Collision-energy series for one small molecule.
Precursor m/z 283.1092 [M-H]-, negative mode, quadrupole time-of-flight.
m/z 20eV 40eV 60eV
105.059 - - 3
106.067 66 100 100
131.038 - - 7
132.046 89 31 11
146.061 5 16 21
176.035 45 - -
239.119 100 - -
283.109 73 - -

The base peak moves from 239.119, C15H15N2O-, at the lowest energy to 106.067, C7H8N-, at the highest.
{"formula": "C16H16N2O3", "smiles": "Cc1ccc(CC(=O)Nc2ccc(C(=O)O)c(C)c2)cn1"}
